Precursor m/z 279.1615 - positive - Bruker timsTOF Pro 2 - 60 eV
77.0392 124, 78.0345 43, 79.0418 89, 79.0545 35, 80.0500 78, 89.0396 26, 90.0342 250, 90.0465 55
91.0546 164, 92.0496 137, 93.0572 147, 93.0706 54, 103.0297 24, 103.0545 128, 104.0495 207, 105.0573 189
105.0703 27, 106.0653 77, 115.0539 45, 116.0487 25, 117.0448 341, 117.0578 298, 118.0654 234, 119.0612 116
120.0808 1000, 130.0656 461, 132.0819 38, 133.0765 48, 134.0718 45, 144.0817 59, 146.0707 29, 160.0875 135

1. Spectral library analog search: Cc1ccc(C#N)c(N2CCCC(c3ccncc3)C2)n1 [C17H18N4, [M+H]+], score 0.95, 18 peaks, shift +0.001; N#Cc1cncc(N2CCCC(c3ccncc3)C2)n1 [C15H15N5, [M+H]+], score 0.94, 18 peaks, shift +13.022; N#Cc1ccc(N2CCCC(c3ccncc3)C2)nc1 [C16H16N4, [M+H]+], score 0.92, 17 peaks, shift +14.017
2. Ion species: [M+H]+
3. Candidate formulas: C17H18N4 (+3.9 ppm), C13H23FO5 (+4.6 ppm), C16H22O4 (+8.7 ppm), C14H24F2OS (+9.5 ppm); 16 CHNOPSFCl formulas within 10 ppm
4. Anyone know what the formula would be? C17H18N4
5. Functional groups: nitrile, pyridine, piperidine
6. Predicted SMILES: c1(N2CCCC(c3ccncc3)C2)ccc(C#N)c(C)n1
7. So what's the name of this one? 2-methyl-6-[3-(pyridin-4-yl)piperidin-1-yl]pyridine-3-carbonitrile
